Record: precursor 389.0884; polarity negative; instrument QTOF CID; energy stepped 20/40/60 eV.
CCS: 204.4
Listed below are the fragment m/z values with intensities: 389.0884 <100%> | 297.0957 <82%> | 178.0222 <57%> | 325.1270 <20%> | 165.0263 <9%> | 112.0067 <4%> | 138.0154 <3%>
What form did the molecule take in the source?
[M-H]-
Formula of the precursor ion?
C18H15F2N4O2S-
Any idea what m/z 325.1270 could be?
C18H15F2N4-
List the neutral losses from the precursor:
O2S (sulfur dioxide) to 325.1270
Predicted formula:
C18H16F2N4O2S
Number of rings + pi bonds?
12
Q: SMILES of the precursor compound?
O=S1(=O)CCCN1c1ccc(CNc2ncnc3cc(F)c(F)cc23)cc1
